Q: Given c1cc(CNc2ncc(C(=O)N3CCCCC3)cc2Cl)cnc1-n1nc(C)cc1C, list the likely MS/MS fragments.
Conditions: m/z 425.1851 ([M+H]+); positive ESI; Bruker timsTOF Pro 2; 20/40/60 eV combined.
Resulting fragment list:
# over 30%
186.1038,425.1872 [C22H26ClN6O+]
# 5 to 30%
340.0970 [C17H15ClN5O+],159.0922 [C10H11N2+],143.0730
# up to 5%
145.0767,169.0765 [C11H9N2+],174.1030 [C10H12N3+]
Collision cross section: 197.5
